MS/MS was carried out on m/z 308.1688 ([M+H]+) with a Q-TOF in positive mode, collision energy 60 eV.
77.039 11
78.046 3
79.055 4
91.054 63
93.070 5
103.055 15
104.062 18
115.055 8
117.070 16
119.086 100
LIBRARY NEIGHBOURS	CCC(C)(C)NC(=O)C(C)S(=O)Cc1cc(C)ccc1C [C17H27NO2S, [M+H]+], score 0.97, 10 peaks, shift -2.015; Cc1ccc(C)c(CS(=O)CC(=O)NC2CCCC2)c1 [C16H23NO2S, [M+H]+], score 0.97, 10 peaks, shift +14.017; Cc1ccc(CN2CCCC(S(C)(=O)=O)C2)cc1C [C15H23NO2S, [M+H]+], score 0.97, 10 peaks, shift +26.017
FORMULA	C17H25NO2S
FRAGMENTS	119.086 C9H11+, 117.070 C9H9+, 104.062 C8H8+, 103.055 C8H7+, 91.054 C7H7+
SMILES	Cc1ccc(C)c(CS(=O)C(C)C(=O)NC2CCCC2)c1
